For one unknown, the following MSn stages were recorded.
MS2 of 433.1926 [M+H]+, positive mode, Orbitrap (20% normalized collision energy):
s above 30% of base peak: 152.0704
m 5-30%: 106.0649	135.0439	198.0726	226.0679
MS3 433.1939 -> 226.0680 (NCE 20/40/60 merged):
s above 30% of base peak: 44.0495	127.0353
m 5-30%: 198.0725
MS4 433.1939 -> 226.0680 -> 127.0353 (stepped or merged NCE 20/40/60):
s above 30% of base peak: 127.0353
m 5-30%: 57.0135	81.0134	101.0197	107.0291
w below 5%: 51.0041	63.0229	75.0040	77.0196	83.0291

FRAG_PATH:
C23H27F2N2O4+ -(C12H17NO2)-> C11H10F2NO2+ -(C4H5NO2)-> C7H5F2+
Q: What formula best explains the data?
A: C23H26F2N2O4
Q: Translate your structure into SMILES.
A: CC(NC(=O)Cc1cc(F)cc(F)c1)C(=O)NC(C(=O)OC(C)(C)C)c1ccccc1
Q: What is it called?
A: dapt
